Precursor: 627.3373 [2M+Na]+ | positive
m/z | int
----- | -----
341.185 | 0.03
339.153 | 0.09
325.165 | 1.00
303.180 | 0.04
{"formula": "C16H22N4O2", "instrument": "Bruker timsTOF Pro 2", "collision_energy": "20 eV", "ccs": "250.8"}
